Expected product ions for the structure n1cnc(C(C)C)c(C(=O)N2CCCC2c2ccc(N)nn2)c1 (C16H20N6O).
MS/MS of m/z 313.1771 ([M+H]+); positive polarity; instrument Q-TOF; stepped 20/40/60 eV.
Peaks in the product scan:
313.178 100 C16H21N6O+
148.088 69 C8H10N3+
133.064 25
131.061 15 C8H7N2+
165.114 15 C8H13N4+
121.077 7 C7H9N2+
Collision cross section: 176.5
